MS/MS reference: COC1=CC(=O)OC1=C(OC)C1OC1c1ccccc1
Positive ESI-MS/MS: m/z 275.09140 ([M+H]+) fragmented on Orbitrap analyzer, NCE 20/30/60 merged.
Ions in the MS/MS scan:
strong (>30%): 91.05401 [C7H7+] 103.05394 [C8H7+] 105.03323 [C7H5O+] 115.05402 [C9H7+] 121.06460 [C8H9O+] 128.06188 [C10H8+] 215.07041 [C13H11O3+] 243.06532 [C14H11O4+]
medium (5-30%): 95.04893 [C6H7O+] 131.04907 [C9H7O+] 145.06479 [C10H9O+] 157.04920 [C7H9O4+] 171.08050 [C12H11O+] 257.08072 [C15H13O4+] 275.09155 [C15H15O5+]
